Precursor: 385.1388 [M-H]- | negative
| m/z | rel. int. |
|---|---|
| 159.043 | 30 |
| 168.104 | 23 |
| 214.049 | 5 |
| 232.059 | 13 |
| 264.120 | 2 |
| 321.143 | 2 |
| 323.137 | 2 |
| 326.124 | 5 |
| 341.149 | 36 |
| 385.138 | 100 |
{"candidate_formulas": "C13H25ClF2N6OS (-1.7 ppm), C18H21F3N2O4 (+1.9 ppm), C29H19F (-2.6 ppm), C18H24F2N2O3S (-3.9 ppm); 116 CHNOPSFCl formulas within 10 ppm", "formula": "C18H21F3N2O4", "precursor_ion": "C18H20F3N2O4-", "fragments": "341.149 C17H20F3N2O2-, 168.104 C9H14NO2-, 159.043 C8H6F3-", "neutral_losses": "CO2 (carbon dioxide) to 341.149", "smiles": "CC(=O)N1CCC(C(=O)N(CC(=O)O)Cc2ccc(C(F)(F)F)cc2)CC1", "instrument": "Bruker timsTOF Pro 2", "collision_energy": "20 eV", "ccs": "194.6"}
